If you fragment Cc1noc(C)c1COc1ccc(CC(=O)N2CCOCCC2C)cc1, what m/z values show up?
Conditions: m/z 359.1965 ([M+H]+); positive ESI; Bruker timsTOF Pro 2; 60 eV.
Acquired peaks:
strong (>30%): 68.051 [C4H6N+] 107.050 [C7H7O+] 110.061 [C6H8NO+] 116.108 [C6H14NO+]
medium (5-30%): 77.040 [C6H5+] 88.077 [C4H10NO+]
weak (<5%): 74.061 [C3H8NO+] 79.055 [C6H7+] 106.042 [C7H6O+] 178.086 [C10H12NO2+]
CCS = 193.6
